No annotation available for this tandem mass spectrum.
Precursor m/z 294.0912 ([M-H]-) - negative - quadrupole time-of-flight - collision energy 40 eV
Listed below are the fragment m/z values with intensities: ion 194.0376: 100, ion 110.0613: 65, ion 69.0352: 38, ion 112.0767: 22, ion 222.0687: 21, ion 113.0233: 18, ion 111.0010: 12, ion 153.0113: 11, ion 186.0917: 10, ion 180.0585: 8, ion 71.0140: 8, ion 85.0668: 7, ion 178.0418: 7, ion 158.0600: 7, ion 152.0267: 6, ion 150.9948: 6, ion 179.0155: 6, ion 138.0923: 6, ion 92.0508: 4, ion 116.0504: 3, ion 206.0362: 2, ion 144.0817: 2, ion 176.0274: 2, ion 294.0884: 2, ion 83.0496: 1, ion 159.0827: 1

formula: C15H18ClNO3
smiles: O=C(O)CCCC(=O)N1CCCC1c1cccc(Cl)c1
